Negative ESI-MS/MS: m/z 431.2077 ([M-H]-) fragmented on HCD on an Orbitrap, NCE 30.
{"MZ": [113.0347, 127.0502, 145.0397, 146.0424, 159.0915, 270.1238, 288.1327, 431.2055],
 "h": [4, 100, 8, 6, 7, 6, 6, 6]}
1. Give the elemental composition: C25H28N4O3
2. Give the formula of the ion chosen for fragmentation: C25H27N4O3-
3. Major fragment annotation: 288.1327 C15H18N3O3-; 159.0915 C10H11N2-; 127.0502 C5H7N2O2-
4. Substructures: amide, methoxy, benzene ring, indole
5. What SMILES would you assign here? CCC(NC(=O)c1cc2cc(OC)ccc2n1C)C(=O)NCCc1c[nH]c2ccccc12
